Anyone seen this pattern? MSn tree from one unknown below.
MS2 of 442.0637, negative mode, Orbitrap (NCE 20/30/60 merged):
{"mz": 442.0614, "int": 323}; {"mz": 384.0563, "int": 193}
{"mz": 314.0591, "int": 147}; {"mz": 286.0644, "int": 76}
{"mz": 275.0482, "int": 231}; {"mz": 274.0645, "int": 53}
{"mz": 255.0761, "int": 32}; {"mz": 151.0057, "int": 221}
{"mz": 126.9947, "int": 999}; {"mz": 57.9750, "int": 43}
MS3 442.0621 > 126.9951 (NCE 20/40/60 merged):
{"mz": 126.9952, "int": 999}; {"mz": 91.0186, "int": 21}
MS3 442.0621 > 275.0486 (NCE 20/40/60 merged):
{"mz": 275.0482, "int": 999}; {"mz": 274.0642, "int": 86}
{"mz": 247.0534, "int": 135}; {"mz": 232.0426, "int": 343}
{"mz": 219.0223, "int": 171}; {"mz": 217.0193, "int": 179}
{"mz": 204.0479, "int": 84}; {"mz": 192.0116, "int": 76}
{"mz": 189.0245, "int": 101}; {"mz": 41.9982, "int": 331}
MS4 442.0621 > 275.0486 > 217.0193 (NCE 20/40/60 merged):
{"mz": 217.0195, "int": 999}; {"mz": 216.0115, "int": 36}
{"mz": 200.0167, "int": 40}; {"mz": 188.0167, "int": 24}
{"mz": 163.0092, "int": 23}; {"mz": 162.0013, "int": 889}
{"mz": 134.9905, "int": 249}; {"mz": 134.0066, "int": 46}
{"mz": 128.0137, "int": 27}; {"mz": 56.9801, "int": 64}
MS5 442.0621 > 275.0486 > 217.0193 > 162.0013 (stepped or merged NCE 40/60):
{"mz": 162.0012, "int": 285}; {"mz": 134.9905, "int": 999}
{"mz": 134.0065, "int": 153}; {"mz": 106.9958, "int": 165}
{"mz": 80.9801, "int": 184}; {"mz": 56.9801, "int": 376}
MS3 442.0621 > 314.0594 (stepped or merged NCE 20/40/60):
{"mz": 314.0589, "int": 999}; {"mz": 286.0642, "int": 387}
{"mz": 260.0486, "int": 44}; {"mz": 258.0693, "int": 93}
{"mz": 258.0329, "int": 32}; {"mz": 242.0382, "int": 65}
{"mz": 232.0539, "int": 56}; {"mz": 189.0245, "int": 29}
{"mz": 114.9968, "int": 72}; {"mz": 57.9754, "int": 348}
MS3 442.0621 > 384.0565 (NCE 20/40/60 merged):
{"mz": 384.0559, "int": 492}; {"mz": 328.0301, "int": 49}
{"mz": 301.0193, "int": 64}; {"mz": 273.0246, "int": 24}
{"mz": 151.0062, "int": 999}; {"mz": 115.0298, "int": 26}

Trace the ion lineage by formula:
C21H17ClN3O4S- -(C15H13N3O3S)-> C6H4ClO-
C21H17ClN3O4S- -(C2H2O2)-> C19H15ClN3O2S-
Selected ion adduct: [M-H]-
Formula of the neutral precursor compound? C21H18ClN3O4S
Compound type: Benzoxazinones
Please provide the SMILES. Cc1sc(NC(=O)COc2ccc(Cl)cc2)nc1-c1ccc2c(c1)NC(=O)C(C)O2
